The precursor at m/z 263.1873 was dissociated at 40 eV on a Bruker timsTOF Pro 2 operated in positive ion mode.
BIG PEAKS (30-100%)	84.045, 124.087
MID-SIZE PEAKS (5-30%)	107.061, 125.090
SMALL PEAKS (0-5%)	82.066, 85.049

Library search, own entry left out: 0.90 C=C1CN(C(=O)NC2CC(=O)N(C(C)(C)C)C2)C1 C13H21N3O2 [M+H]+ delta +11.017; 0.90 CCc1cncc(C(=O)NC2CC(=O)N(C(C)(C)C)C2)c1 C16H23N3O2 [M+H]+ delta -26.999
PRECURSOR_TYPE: [M+H]+
Molecular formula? C14H22N4O
Top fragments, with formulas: 124.087 C6H10N3+, 107.061 C6H7N2+, 84.045 C4H6NO+
double_bond_equivalents: 6
Annotated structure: Cc1cc(C)nc(NC2CC(=O)N(C(C)(C)C)C2)n1
